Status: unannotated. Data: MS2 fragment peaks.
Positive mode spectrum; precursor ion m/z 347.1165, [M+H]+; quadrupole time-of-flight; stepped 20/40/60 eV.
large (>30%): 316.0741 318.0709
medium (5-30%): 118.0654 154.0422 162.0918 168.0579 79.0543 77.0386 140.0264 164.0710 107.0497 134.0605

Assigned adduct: [M+H]+. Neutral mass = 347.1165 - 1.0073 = 346.1092 Da.
formula_candidates=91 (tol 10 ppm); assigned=C18H19ClN2O3; error=+2.3 ppm; rdbe=10
Consistent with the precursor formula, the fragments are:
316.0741 C17H15ClNO3+, loss of methylamine (CH5N)
168.0579 C9H11ClN+, loss of C9H9NO3
162.0918 C10H12NO+, loss of C8H8ClNO2
154.0422 C8H9ClN+, loss of C10H11NO3
118.0654 C8H8N+, loss of C10H12ClNO3
Likely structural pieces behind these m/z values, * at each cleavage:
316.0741 *C(=O)c1cccc(OCC(=O)N(CC)c2ccccc2Cl)c1
162.0918 *CC(=O)N(CC)c1ccccc1*
154.0422 *N(CC)c1ccccc1Cl
118.0654 *c1ccccc1N(*)CC
Candidate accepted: CCN(C(=O)COc1cccc(C(=O)NC)c1)c1ccccc1Cl, C18H19ClN2O3.
